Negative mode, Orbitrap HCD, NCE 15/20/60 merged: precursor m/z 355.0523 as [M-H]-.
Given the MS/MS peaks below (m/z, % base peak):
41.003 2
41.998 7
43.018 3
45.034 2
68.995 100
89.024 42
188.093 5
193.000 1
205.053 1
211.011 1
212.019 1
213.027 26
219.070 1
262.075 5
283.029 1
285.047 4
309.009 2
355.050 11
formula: C13H10F6N2O3
smiles: CCOC(=O)N1C(=O)c2ccccc2NC1(C(F)(F)F)C(F)(F)F
